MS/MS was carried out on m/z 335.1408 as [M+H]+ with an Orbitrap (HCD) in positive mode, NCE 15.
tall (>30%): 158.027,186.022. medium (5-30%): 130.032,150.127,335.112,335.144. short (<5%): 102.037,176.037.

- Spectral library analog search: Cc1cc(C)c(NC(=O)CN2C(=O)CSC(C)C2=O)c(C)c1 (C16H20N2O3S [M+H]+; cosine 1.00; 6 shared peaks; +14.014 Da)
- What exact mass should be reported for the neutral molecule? 334.1351
- Proposed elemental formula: C17H22N2O3S
- What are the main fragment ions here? 186.022 C7H8NO3S+; 158.027 C6H8NO2S+; 150.127 C10H16N+
- Deduced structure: CCCCc1ccc(NC(=O)CN2C(=O)CSC(C)C2=O)cc1
